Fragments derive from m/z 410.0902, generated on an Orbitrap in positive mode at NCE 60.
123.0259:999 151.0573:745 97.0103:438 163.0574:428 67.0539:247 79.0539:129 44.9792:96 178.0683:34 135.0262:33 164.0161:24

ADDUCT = [M+H]+
FORMULA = C19H23NO3S3
SMILES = O=C(N1CCC(c2cccs2)S(=O)(=O)CC1)C1(c2cccs2)CCCC1
